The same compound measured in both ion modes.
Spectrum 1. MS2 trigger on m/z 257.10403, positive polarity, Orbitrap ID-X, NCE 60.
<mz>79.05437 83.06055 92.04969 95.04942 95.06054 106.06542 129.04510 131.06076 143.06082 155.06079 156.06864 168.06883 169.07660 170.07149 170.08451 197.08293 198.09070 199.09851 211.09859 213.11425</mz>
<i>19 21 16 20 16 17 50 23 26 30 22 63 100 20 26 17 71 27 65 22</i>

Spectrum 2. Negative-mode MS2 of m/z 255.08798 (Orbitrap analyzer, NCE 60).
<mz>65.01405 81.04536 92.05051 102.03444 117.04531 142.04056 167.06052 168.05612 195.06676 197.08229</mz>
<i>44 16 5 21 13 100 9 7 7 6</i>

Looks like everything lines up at 256.0968 from 257.10403 as [M+H]+; 256.0953 from 255.08798 as [M-H]- neutral.
{"formula": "C13H12N4O2", "fragments": "from the [M-H]- precursor, 195.06676 C11H7N4-; 117.04531 C7H5N2-; 102.03444 C7H4N-; 81.04536 C4H5N2-; 65.01405 C3HN2-", "smiles": "Cn1ccc(-c2nc3ccccc3n2CC(=O)O)n1"}
